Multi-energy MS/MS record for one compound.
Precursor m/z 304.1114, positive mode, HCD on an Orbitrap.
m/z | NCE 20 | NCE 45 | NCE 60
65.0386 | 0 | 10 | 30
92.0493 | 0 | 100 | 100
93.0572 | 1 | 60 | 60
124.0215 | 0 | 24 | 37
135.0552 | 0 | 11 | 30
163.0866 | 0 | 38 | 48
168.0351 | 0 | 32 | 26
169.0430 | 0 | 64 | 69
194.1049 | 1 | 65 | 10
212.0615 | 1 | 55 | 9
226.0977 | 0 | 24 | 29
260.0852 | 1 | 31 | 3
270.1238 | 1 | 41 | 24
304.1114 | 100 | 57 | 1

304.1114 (C15H18N3O2S+) is most intense at low collision energy but is overtaken by 92.0493 (C6H6N+) at high collision energy.
- Selected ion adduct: [M+H]+
- Exercise: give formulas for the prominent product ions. 260.0852 C13H14N3OS+; 212.0615 C9H12N2O2S+; 169.0430 C7H9N2OS+; 168.0351 C7H8N2OS+; 163.0866 C9H11N2O+; 135.0552 C7H7N2O+; 124.0215 C6H6NS+; 93.0572 C6H7N+
- What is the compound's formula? C15H17N3O2S
- Annotated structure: O=c1nc(SCc2ccncc2)c2c(n1CCO)CCC2
